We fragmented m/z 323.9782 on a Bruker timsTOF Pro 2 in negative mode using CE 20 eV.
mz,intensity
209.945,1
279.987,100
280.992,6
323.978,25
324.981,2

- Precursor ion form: [M-H]-
- What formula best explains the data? C10H12ClNO5S2
- Major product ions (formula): 279.987 C9H11ClNO3S2-
- RDBE: 5
- Inferred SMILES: Cc1cc(S(=O)(=O)N2CCOC(C(=O)O)C2)sc1Cl
- Putative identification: 4-[(5-chloro-4-methylthiophen-2-yl)sulfonyl]morpholine-2-carboxylic acid
